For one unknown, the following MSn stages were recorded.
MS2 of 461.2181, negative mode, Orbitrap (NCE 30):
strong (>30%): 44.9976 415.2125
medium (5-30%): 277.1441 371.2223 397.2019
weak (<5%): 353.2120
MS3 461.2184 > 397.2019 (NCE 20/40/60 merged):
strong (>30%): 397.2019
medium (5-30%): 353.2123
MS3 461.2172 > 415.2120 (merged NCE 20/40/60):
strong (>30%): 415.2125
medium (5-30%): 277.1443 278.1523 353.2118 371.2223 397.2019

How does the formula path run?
C25H33O8- -(CH4O3)-> C24H29O5-
C25H33O8- -(CH2O2)-> C24H31O6-
ADDUCT: [M+HCOO]-
FORMULA: C24H32O6
NP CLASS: Terpenoids > Steroids
SMILES: C12(C)CCC(O)CC1CCC1C2C(=O)C(O)C2(C)C(c3ccc(=O)oc3)CCC12O
REPORTED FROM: Bufo gargarizans, Bufo bufo
